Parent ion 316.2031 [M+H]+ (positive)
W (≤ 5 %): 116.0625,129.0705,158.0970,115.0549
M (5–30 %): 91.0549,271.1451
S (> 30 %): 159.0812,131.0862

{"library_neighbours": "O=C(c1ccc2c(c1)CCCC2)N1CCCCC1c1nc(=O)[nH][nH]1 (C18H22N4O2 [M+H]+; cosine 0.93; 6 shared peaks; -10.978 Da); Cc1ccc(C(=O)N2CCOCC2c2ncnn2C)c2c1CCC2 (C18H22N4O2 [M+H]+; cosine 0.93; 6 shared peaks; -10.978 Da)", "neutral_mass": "315.1947", "formula": "C18H25N3O2", "fragments": "271.1451 C16H19N2O2+; 159.0812 C11H11O+; 131.0862 C10H11+; 129.0705 C10H9+; 116.0625 C9H8+; 91.0549 C7H7+", "smiles": "c1cc(C(=O)NC2CCN(C(=O)NCC)C2)c2c(c1C)CCC2", "instrument": "Bruker timsTOF Pro 2", "collision_energy": "40 eV", "ccs": "181.8"}
